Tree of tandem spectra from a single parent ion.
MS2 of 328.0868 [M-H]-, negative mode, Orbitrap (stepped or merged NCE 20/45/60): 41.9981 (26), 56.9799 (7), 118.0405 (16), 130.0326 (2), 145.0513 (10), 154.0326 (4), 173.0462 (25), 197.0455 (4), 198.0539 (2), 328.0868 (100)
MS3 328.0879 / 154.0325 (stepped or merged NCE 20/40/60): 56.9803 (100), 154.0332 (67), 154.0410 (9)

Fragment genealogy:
C15H14N5O2S-, minus C8H6N4O gives C7H8NOS-
Question: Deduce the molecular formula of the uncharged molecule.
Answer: C15H15N5O2S
Question: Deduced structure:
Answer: O=C(NCc1nc2ncccc2[nH]1)c1csc(C2CCCO2)n1
